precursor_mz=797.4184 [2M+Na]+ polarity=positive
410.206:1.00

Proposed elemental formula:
C21H29N3O4
Top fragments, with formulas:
410.206 C21H29N3NaO4+
MS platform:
Bruker timsTOF Pro 2
CE:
stepped 20/40/60 eV
Collision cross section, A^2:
285.5
